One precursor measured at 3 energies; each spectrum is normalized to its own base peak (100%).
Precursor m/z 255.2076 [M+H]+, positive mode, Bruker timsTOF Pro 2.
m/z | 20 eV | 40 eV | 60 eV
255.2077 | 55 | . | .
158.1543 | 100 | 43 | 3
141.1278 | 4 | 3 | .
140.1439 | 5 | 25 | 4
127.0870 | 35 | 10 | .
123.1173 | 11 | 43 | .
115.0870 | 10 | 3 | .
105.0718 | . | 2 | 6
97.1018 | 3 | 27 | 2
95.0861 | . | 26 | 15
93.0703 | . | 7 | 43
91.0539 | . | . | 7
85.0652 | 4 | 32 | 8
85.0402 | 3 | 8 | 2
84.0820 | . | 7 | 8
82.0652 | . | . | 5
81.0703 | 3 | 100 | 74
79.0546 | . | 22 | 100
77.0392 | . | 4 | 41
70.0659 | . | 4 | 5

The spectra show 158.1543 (C9H20NO+) as the strongest signal at low energy, with 79.0546 (C6H7+) taking its place at high energy.
Fragments: 158.1543 C9H20NO+; 140.1439 C9H18N+; 127.0870 C6H11N2O+; 123.1173 C9H15+; 115.0870 C5H11N2O+; 97.1018 C7H13+; 95.0861 C7H11+; 93.0703 C7H9+
Formula: C14H26N2O2
Smiles: CC(C)(C)C1OCCC1CNC(=O)NCC1CC1
